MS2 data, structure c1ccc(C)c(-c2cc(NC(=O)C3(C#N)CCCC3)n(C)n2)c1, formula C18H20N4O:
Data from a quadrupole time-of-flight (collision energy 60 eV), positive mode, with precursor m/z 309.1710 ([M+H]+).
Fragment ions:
83.0246:100[C3H3N2O+] 91.0548:54[C7H7+] 116.0522:20 118.0657:45 130.0653:48 142.0641:21[C10H8N+] 144.0779:21 186.1031:71[C11H12N3+] 199.0743:31[C11H9N3O+] 214.0984:55[C12H12N3O+]
Ion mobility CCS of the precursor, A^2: 183.9
